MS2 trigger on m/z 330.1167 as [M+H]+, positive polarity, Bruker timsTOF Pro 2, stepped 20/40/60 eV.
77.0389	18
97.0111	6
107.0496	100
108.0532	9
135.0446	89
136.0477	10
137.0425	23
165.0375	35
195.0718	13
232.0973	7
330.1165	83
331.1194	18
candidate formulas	C18H19NO3S (+2.6 ppm), C15H18ClF2N3O (-3.7 ppm), C13H23ClF2NO2P (-8.7 ppm); 56 CHNOPSFCl formulas within 10 ppm
formula	C18H19NO3S
precursor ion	C18H20NO3S+
diagnostic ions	77.0389 = phenyl
groups	carboxylic acid; amide; benzene ring; thiophene
smiles	Cc1ccsc1C1CC1C(=O)N(C)Cc1ccc(C(=O)O)cc1
name	4-({N-methyl-1-[2-(3-methylthiophen-2-yl)cyclopropyl]formamido}methyl)benzoic acid
